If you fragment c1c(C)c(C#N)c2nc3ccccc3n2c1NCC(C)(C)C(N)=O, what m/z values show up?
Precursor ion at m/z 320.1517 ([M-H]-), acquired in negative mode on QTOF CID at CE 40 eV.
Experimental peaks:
abundant at m/z 156.0566,221.0831,233.0830,234.0906.
less abundant at m/z 193.0632,206.0716,220.0753,235.0979,320.1513.
low abundance at m/z 86.0601,196.0870,250.1104,275.1287,302.1406.
CCS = 180.7
